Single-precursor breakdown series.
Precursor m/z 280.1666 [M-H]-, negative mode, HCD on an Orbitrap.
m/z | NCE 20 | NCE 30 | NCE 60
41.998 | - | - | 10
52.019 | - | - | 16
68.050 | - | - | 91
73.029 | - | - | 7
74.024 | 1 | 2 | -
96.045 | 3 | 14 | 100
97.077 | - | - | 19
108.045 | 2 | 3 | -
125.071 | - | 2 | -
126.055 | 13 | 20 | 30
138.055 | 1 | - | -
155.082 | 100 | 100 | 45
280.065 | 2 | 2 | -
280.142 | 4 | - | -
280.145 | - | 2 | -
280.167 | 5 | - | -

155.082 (C7H11N2O2-) rules the low-energy spectrum, and 96.045 (C5H6NO-) rules the high-energy one.
From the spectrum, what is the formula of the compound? C14H23N3O3
Give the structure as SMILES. O=C1COC2(CCN(C(=O)NC3CCCCC3)CC2)N1
